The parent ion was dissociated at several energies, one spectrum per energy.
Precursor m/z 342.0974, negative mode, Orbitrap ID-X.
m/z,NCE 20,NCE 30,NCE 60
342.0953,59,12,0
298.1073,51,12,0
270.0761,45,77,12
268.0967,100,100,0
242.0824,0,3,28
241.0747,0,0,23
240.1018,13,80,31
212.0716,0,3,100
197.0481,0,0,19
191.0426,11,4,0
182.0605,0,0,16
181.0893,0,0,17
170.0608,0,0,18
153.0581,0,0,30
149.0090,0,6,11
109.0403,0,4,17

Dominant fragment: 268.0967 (C16H14NO3-) at low energy, 212.0716 (C13H10NO2-) at high energy.
Adduct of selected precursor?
[M-H]-
Interpreted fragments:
298.1073 C17H16NO4-, 270.0761 C15H12NO4-, 268.0967 C16H14NO3-, 242.0824 C14H12NO3-, 241.0747 C14H11NO3-, 240.1018 C15H14NO2-, 212.0716 C13H10NO2-, 197.0481 C12H7NO2-
So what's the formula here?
C18H17NO6
Deduced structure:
c1(C(=O)O)cc2c(cc1-c1cc(C(=O)OC)c3n1CCCC3)OCO2
